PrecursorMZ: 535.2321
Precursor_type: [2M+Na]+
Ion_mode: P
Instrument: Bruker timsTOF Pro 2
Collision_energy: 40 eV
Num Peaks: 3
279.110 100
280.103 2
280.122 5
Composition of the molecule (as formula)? C15H16N2O2.
